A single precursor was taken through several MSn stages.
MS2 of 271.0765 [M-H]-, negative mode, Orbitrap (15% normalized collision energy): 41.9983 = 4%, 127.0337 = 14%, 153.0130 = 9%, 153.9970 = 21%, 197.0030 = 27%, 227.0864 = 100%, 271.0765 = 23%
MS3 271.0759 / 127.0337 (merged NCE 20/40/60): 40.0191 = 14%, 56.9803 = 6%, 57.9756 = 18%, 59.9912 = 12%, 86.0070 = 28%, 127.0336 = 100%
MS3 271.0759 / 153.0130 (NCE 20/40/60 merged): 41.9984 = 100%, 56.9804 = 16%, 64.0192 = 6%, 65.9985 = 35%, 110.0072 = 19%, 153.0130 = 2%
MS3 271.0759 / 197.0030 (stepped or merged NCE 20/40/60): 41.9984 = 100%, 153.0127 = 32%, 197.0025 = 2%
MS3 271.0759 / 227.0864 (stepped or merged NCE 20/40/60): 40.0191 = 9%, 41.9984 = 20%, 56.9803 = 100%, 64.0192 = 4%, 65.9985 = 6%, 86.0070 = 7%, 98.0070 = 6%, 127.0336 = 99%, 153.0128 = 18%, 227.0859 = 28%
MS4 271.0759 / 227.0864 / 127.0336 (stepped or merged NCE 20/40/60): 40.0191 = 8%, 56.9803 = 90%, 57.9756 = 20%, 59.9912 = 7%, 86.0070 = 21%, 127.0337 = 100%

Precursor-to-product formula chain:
C11H15N2O4S-, minus C6H8O4 gives C5H7N2S-
C11H15N2O4S-, minus C5H10O3 gives C6H5N2OS-
C11H15N2O4S-, minus C4H10O gives C7H5N2O3S-
C11H15N2O4S-, minus CO2 gives C10H15N2O2S-, minus C5H8O2 gives C5H7N2S-
Elemental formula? C11H16N2O4S. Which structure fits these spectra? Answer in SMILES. CC(C)(C)OC(=O)NCCc1nc(C(=O)O)cs1. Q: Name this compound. 2-(2-((tert-Butoxycarbonyl)amino)ethyl)thiazole-4-carboxylic acid.
